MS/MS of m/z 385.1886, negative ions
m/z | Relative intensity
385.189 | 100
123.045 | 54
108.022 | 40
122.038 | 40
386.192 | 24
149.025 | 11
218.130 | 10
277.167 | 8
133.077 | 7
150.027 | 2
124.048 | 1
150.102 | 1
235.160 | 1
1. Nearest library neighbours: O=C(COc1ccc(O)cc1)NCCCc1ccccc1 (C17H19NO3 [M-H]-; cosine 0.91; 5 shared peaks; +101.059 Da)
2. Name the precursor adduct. [M-H]-
3. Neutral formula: C20H26N4O4
4. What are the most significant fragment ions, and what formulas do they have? 218.130 C12H16N3O-, 149.025 C8H5O3-, 123.045 C7H7O2-, 122.038 C5H4N3O-, 108.022 C4H2N3O-
5. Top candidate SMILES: CC(C)NC(=O)c1cnn2c1CC(CNC(=O)COc1ccc(O)cc1)CC2
6. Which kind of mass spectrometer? Bruker timsTOF Pro 2
7. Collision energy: stepped 20/40/60 eV
8. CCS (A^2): 186.9
